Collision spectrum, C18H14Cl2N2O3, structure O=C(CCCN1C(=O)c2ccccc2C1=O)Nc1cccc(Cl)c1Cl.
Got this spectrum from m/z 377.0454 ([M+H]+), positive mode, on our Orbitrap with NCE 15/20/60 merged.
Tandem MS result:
big peaks, above 30% of base peak at m/z 160.039 [C9H6NO2+]; 216.066 [C12H10NO3+].
mid-size peaks, 5-30% at m/z 130.029 [C8H4NO+]; 148.039 [C8H6NO2+]; 188.071 [C11H10NO2+].
small peaks, below 5% at m/z 377.046 [C18H15Cl2N2O3+].
